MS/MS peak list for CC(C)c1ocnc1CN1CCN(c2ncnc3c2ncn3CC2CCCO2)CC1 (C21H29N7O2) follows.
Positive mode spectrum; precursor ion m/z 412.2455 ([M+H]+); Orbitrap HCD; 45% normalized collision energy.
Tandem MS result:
- abundant [30-100%]: 246.1349, 124.0751
- less abundant [5-30%]: 162.0769, 179.0620, 289.1771, 82.0281, 149.0225, 220.1193
- low abundance [0-5%]: 287.1617, 96.0441
